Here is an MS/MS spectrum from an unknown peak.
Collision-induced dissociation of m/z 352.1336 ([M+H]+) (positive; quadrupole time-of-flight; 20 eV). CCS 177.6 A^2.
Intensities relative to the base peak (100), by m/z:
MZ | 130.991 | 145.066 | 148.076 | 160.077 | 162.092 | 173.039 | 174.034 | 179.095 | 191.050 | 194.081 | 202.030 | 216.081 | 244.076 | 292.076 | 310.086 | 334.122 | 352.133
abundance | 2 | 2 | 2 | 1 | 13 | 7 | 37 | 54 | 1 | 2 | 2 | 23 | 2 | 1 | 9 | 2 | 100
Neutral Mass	351.1253
Fragments	310.086 C13H16N3O4S+, 179.095 C10H13NO2+, 162.092 C10H12NO+
Formula	C16H21N3O4S
Smiles	n1cc(S(=O)(=O)N2CCOC(c3cccc(O)c3)C2)cn1C(C)C
Name	3-(4-{[1-(propan-2-yl)-1H-pyrazol-4-yl]sulfonyl}morpholin-2-yl)phenol
